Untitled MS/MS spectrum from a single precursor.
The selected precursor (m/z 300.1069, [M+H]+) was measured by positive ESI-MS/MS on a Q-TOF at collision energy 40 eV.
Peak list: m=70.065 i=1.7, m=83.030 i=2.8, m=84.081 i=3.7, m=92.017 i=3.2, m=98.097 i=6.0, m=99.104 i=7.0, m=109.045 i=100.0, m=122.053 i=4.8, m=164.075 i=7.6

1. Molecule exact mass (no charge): 299.0991
2. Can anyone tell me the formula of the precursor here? C14H19FNO3S+
3. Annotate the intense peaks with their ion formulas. 164.075 C6H14NO2S+; 109.045 C7H6F+; 99.104 C6H13N+
4. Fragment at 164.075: C6H14NO2S+
5. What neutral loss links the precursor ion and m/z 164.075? C8H5FO
6. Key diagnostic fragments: 109.045 = fluorobenzyl
7. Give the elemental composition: C14H18FNO3S
8. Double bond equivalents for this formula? 6
9. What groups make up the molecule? amide; benzene ring; aryl fluoride
10. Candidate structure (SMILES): CC1(C)CN(C(=O)Cc2ccccc2F)CCS1(=O)=O
